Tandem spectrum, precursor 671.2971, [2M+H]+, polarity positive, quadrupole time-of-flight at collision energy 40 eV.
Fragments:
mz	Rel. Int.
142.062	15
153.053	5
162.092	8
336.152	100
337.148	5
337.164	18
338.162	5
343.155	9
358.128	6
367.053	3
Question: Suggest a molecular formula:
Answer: C17H19F2N3O2
Question: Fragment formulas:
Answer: 336.152 C17H20F2N3O2+
Question: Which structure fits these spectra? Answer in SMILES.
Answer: Cn1nc(C(=O)NCC2(c3c(F)cccc3F)CCCC2)cc1O
